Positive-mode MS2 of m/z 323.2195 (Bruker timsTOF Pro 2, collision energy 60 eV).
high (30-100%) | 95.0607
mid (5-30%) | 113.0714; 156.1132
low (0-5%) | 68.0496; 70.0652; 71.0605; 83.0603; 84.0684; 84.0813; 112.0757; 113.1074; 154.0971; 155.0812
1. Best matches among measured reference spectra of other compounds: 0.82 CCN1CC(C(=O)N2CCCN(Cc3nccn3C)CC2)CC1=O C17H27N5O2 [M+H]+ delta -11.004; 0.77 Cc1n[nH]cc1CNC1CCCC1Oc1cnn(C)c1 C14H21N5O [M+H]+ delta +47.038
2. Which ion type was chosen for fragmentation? [M+H]+
3. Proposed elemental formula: C15H26N6O2
4. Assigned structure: C1CN(CCNC(=O)N(C)Cc2cnn(C)c2)CCN1C(C)=O
